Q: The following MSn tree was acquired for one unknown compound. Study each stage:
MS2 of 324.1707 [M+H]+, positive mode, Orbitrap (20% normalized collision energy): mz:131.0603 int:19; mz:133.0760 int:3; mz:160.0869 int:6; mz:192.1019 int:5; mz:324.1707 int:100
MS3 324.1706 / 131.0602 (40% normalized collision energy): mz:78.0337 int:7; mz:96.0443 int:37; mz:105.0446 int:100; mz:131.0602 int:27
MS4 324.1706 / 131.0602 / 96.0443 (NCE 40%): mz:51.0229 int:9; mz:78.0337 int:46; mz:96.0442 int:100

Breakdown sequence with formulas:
C19H22N3O2+, minus C11H15NO2 gives C8H7N2+
- Neutral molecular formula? C19H21N3O2
- Molecular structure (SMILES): COc1cc2c(cc1OC)CN(Cc1cn3ccccc3n1)CC2
- Putative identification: 2-({imidazo[1,2-a]pyridin-2-yl}methyl)-6,7-dimethoxy-1,2,3,4-tetrahydroisoquinoline
